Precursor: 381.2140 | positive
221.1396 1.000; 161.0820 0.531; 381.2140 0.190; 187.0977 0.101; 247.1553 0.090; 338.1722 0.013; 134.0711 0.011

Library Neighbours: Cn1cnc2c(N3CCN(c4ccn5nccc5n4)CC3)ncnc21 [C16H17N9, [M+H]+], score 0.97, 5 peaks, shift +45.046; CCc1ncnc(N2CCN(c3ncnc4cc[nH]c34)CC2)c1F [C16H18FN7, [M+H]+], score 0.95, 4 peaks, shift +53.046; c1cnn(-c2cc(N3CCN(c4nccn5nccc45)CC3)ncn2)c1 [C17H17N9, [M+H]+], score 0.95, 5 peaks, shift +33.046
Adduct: [M+H]+
Formula: C19H24N8O
Smiles: Cc1cc(N2CCOCC2)nc(N2CCN(c3ccn4nccc4n3)CC2)n1
Name: 4-[6-methyl-2-(4-{pyrazolo[1,5-a]pyrimidin-5-yl}piperazin-1-yl)pyrimidin-4-yl]morpholine
Instrument: Orbitrap ID-X
Collision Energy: 45% (normalized)
